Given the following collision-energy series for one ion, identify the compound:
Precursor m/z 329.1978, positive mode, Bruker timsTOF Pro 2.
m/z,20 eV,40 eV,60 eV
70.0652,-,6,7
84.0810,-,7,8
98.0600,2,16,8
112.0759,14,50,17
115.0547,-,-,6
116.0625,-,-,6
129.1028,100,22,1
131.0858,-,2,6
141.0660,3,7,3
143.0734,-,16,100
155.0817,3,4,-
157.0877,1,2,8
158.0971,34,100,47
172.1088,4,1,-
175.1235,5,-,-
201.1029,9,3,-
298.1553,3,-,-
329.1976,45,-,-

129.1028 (C6H13N2O+) dominates at low energy and 143.0734 (C10H9N+) at high energy.
{"adduct": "[M+H]+", "fragments": "158.0971 C11H12N+; 143.0734 C10H9N+; 129.1028 C6H13N2O+; 112.0759 C6H10NO+; 98.0600 C5H8NO+", "formula": "C18H24N4O2", "smiles": "Cc1cccc2c(CCNC(=O)NC3CCC(=O)N(C)C3)c[nH]c12", "name": "3-[2-(7-methyl-1H-indol-3-yl)ethyl]-1-(1-methyl-6-oxopiperidin-3-yl)urea"}
